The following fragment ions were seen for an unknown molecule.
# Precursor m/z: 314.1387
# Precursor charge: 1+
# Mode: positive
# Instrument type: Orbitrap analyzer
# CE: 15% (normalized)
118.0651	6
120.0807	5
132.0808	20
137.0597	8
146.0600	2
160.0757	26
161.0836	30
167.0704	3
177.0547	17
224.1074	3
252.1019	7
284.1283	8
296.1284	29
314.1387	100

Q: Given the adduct [M+H]+, what is the neutral mass? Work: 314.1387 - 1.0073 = 313.1314 Da.
5 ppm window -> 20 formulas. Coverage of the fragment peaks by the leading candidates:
C18H19NO4 0.0 ppm, 100%
C16H21F2NOS +0.7 ppm, 89%
C8H17F2N7O4 +1.3 ppm, 87%
C11H19N7O2S -2.1 ppm, 82%
Alternative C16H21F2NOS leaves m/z 137.0597 unexplained; C18H19NO4 annotates it as C8H9O2+.
Going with C18H19NO4 here - most fragments fit it, 0.0 ppm off, RDBE 10.
Diagnostic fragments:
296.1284 C18H18NO3+, loss of water (H2O)
177.0547 C10H9O3+, loss of C8H11NO
161.0836 C10H11NO+, loss of C8H9O3
160.0757 C10H10NO+, loss of C8H10O3
132.0808 C9H10N+, loss of C9H10O4
Cleaved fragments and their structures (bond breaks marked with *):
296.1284 *Cc1ccc(OCC(=O)N2CCc3ccccc32)c(OC)c1
177.0547 *Cc1ccc(OCC(*)=O)c(OC)c1
161.0836 *CC(=O)N1CCc2ccccc21
160.0757 *CC(=O)N1CCc2ccccc21
So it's COc1cc(CO)ccc1OCC(=O)N1CCc2ccccc21, which fits C18H19NO4.
